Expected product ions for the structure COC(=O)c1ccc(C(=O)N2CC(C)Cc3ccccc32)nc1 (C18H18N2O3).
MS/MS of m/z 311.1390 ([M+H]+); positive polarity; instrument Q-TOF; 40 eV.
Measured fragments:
(92.0500, 0.06) <C6H6N+>, (93.0213, 0.02) <C5H3NO+>, (136.0399, 1.00) <C7H6NO2+>, (146.0970, 0.06) <C10H12N+>, (147.1049, 0.07) <C10H13N+>, (154.0507, 0.05)
Ion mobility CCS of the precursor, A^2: 173.9
